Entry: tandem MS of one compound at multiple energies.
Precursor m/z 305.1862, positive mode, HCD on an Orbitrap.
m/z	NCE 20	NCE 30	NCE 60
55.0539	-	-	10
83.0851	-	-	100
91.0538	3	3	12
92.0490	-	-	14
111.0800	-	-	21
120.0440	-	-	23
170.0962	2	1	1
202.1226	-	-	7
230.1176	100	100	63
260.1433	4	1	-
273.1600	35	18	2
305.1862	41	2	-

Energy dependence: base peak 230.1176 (C14H16NO2+) at low CE -> 83.0851 (C6H11+) at high CE.
Question: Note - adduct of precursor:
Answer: [M+H]+
Question: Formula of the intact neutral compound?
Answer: C17H24N2O3
Question: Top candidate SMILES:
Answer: C1CCCCC1C(=O)Nc1cccc(C(=O)NCCOC)c1
Question: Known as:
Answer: 3-[(cyclohexylcarbonyl)amino]-N-(2-methoxyethyl)benzamide
